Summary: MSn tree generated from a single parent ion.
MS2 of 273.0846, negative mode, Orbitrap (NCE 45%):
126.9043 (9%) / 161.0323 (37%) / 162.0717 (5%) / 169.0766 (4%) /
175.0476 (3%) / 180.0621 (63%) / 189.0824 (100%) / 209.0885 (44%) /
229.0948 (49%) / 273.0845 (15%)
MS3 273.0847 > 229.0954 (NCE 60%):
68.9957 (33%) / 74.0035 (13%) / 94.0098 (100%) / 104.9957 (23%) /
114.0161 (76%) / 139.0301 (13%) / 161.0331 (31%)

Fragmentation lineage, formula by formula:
C12H12F3N2O2- -(CO2)-> C11H12F3N2-
1. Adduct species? [M-H]-
2. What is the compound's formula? C12H13F3N2O2
3. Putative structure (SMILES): O=C(O)C1CCN(c2ccc(C(F)(F)F)cn2)CC1
